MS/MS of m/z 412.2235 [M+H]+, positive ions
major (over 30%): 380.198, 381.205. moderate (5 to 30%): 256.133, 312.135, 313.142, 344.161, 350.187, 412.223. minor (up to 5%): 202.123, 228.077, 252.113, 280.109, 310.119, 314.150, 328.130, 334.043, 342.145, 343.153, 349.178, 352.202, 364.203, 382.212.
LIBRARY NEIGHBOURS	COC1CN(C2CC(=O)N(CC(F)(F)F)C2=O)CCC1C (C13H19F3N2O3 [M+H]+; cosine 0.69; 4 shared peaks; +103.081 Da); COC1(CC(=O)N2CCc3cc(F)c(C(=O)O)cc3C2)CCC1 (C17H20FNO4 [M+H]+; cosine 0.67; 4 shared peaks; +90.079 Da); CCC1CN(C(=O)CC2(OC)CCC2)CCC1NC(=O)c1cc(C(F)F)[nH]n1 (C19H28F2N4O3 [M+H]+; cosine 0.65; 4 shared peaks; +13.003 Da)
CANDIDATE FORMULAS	C23H29N3O4 (+1.0 ppm), C17H35Cl2N5O2 (-1.4 ppm), C15H30F5N3O4 (+1.4 ppm); 37 CHNOPSFCl formulas within 5 ppm
FORMULA	C23H29N3O4
FRAGMENTS	381.205 C22H27N3O3+; 380.198 C22H26N3O3+; 350.187 C21H24N3O2+; 312.135 C17H18N3O3+; 256.133 C16H18NO2+
CLASS	Pyridoindoles
SMILES	C=CC(C)(C)C12C=C(OC)C(=O)N3C(C(C)C)C(=O)NC31N(OC)c1ccccc12
INSTRUMENT	Orbitrap ID-X
COLLISION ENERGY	15% (normalized)
